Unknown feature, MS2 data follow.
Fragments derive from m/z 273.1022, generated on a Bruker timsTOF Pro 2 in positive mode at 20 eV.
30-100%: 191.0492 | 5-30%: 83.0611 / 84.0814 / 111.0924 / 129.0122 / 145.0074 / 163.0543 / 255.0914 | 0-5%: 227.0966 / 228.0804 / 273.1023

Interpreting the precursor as [M+H]+ gives M = 273.1022 - 1.0073, i.e. 272.0949 Da.
The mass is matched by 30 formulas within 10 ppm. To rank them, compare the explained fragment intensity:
C10H16N4O3S +2.2 ppm, 100%
C10H13F5N2O +0.4 ppm, 92%
C18H12N2O -0.1 ppm, 81%
m/z 227.0966 is explained by C10H16N4O3S as C9H15N4OS+; no subformula of C10H13F5N2O matches it.
C10H16N4O3S is favoured by the fragmentation data (+2.2 ppm; RDBE 5).
Main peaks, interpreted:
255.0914 C10H15N4O2S+, loss of water (H2O)
191.0492 C6H11N2O3S+, loss of C4H6N2
145.0074 C4H5N2O2S+, loss of C6H12N2O
129.0122 C4H5N2OS+, loss of C6H12N2O2
111.0924 C6H11N2+, loss of C4H6N2O3S
84.0814 C5H10N+, loss of C5H7N3O3S
83.0611 C4H7N2+, loss of C6H10N2O3S
Record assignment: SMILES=O=C1NCCCCC1NS(=O)(=O)c1cnn(C)c1; formula=C10H16N4O3S
